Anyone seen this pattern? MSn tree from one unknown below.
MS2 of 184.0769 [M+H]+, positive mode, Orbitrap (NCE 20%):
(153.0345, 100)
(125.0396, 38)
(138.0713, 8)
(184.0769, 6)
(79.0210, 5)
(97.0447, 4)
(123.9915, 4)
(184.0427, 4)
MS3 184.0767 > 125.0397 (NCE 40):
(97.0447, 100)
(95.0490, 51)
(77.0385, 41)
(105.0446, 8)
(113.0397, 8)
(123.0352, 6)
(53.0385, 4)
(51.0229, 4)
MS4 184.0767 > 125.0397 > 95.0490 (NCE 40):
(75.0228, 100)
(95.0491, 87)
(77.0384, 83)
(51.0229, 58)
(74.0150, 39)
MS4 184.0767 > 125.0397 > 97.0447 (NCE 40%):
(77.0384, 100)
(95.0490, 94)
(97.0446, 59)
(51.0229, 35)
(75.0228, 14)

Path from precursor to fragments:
C9H11FNO2+ -(C2H5NO)-> C7H6FO+ -(CO)-> C6H6F+
FORMULA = C9H10FNO2
NAME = 2-(4-fluorophenyl)-2-(methylamino)acetic acid
SMILES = CNC(C(=O)O)c1ccc(F)cc1
